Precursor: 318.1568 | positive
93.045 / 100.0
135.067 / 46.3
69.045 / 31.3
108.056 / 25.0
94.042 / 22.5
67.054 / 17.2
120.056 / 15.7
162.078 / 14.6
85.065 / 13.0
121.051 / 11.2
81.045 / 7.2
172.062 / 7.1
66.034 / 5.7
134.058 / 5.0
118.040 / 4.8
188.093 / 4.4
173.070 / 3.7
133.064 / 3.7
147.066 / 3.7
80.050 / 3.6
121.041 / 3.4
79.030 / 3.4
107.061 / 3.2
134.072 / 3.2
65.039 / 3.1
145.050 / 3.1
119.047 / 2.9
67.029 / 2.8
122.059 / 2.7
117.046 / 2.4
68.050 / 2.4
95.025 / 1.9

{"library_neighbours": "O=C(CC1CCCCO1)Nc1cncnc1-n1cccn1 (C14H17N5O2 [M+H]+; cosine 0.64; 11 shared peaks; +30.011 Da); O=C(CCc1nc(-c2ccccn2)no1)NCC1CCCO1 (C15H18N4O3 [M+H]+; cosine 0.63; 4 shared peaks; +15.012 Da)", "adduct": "[M+H]+", "formula": "C15H19N5O3", "fragments": "162.078 C7H8N5+, 120.056 C6H6N3+, 94.042 C4H4N3+, 69.045 C3H5N2+, 67.054 C5H7+", "rdbe": "9", "smiles": "CC(OCC1CCCO1)C(=O)Nc1cncnc1-n1cccn1", "instrument": "Bruker timsTOF Pro 2", "collision_energy": "60 eV", "ccs": "173.4"}
